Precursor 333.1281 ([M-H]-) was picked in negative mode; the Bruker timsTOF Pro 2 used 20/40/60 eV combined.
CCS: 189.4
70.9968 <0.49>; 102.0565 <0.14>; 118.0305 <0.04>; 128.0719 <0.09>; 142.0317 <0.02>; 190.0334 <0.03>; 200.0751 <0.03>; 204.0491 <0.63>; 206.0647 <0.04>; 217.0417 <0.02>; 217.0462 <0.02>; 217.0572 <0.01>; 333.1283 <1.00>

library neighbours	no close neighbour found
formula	C17H22N2O3S
fragments	206.0647 C11H12NOS-, 204.0491 C11H10NOS-, 128.0719 C6H10NO2-, 102.0565 C4H8NO2-
name	2-hydroxy-N-{1-[2-(4-methoxyphenyl)-4-methyl-1,3-thiazol-5-yl]ethyl}-2-methylpropanamide
smiles	COc1ccc(-c2nc(C)c(C(C)NC(=O)C(C)(C)O)s2)cc1
